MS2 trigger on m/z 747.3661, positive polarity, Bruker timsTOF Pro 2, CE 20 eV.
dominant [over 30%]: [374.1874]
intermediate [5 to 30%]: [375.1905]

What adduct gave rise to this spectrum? [2M+H]+
Proposed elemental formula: C23H23N3O2
